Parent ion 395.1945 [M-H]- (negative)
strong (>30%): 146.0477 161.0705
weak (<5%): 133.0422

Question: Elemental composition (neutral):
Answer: C19H24N8O2
Question: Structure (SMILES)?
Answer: CCNc1cnc(-c2noc(C3CCc4nnn(C5CCOCC5)c4C3)n2)cn1
Question: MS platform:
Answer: Bruker timsTOF Pro 2
Question: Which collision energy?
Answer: 40 eV
Question: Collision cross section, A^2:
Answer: 191.8
